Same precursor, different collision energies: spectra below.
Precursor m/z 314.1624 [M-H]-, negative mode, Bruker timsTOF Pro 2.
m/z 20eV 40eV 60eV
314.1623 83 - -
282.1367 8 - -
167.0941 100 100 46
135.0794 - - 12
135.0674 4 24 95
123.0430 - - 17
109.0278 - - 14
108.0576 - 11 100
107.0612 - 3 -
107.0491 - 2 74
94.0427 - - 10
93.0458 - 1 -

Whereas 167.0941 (C7H11N4O-) is the most intense fragment under gentle conditions, 108.0576 (C5H6N3-) prevails under harsh ones.
formula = C16H21N5O2
name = 1-[(3S,4S)-3-methoxy-4-(1H-1,2,3-triazol-4-yl)pyrrolidin-1-yl]-3-(5-methylpyridin-3-yl)propan-1-one
smiles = c1[nH]nnc1C1CN(C(=O)CCc2cncc(C)c2)CC1OC
